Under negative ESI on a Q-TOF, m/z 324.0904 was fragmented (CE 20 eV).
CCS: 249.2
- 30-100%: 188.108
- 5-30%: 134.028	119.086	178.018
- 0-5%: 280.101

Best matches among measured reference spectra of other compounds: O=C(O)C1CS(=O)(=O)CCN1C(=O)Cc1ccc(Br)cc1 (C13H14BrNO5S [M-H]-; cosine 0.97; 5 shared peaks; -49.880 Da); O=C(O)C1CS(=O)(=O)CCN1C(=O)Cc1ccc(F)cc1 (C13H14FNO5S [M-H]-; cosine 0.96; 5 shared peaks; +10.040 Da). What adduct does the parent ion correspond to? [M-H]-. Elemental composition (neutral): C15H19NO5S. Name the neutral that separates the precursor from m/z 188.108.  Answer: C3H4O4S. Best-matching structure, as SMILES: CCc1ccccc1CC(=O)N1CCS(=O)(=O)CC1C(=O)O.
